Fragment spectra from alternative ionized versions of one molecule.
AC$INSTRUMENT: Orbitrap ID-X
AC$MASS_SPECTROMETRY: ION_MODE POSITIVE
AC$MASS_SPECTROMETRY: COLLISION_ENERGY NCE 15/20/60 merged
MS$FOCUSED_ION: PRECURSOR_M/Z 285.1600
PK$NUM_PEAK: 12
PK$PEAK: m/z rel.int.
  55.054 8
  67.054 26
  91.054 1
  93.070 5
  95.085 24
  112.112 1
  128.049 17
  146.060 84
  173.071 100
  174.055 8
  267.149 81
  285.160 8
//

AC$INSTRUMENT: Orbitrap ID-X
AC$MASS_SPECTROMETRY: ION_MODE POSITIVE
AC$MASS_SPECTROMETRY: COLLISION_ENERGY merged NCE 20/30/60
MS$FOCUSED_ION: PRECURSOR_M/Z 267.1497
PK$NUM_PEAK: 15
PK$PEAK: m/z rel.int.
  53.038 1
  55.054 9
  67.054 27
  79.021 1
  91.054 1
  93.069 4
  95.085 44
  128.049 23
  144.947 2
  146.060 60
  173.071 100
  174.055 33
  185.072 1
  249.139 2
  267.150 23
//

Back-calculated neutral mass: 284.1527 from 285.1600 as [M+H]+; 284.1530 from 267.1497 as [M+H-H2O]+.
MolecularFormula:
C17H20N2O2
Main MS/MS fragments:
from the [M+H]+ precursor, 267.149 C17H19N2O+, 173.071 C10H9N2O+, 128.049 C9H6N+, 95.085 C7H11+, 67.054 C5H7+
SMILES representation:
O=C(NCC1(O)CCCCC1)c1ccc2ccccc2n1
